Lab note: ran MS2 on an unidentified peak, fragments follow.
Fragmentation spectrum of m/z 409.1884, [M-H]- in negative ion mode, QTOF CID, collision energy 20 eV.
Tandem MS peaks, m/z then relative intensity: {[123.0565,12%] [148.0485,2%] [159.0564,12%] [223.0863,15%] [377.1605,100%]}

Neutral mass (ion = [M-H]-): 409.1884 + 1.0073 = 410.1957 Da.
For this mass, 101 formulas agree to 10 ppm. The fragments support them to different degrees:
C22H26N4O4 +0.7 ppm, 100%
C15H26N10O2S -1.0 ppm, 100%
C16H27N8O3P +3.2 ppm, 100%
Tie-break: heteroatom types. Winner C22H26N4O4 (+0.7 ppm, RDBE 12); runner-up C15H26N10O2S needs more element kinds.
Going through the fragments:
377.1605 C21H21N4O3-, loss of methanol (CH4O)
223.0863 C14H11N2O-, loss of C8H14N2O3
159.0564 C9H7N2O-, loss of C13H18N2O3
123.0565 C6H7N2O-, loss of C16H18N2O3
The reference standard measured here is 7-{4-methoxy-4-[3-(oxan-4-yl)-1,2,4-oxadiazol-5-yl]piperidine-1-carbonyl}-1H-indole, C22H26N4O4, COC1(c2nc(C3CCOCC3)no2)CCN(C(=O)c2cccc3cc[nH]c23)CC1.
